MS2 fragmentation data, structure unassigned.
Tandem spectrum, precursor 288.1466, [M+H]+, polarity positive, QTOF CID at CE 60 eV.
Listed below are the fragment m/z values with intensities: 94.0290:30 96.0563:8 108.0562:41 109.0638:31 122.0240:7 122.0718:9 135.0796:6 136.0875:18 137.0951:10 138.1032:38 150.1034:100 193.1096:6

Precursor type [M+H]+; M(neutral) = 288.1466 - 1.0073 = 287.1393 Da.
Mass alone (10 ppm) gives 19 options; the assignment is C14H17N5O2, error +3.8 ppm, RDBE 9.
Peak-by-peak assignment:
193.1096 C9H13N4O+, loss of C5H5NO
150.1034 C8H12N3+, loss of C6H6N2O2
138.1032 C7H12N3+, loss of C7H6N2O2
136.0875 C7H10N3+, loss of C7H8N2O2
122.0718 C6H8N3+, loss of C8H10N2O2
122.0240 C6H4NO2+, loss of C8H14N4
108.0562 C5H6N3+, loss of C9H12N2O2
96.0563 C4H6N3+, loss of C10H12N2O2
94.0290 C5H4NO+, loss of C9H14N4O
Assigned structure O=C(NCCc1nnc2n1CCCC2)c1ncccc1O; molecular formula C14H17N5O2.
